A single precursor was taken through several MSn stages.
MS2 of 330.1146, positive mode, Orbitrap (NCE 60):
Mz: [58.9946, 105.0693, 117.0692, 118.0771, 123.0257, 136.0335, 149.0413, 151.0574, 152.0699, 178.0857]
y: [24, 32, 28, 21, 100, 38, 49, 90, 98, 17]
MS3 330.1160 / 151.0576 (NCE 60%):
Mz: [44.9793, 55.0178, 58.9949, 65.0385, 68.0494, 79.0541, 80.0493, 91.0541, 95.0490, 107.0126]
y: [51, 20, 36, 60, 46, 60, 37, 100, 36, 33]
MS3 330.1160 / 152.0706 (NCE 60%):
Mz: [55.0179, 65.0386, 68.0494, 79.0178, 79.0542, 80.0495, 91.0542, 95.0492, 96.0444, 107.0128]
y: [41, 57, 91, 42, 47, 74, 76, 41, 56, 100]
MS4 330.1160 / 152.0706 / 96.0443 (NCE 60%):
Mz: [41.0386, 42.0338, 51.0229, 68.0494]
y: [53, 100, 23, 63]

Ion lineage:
C18H20NO3S+, minus C9H9NO3 gives C9H11S+
C18H20NO3S+, minus C10H10OS gives C8H10NO2+, minus C3H4O gives C5H6NO+
{"adduct": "[M+H]+", "formula": "C18H19NO3S", "smiles": "Cc1ccc(SC(C)C(=O)Nc2ccc3c(c2)OCCO3)cc1"}
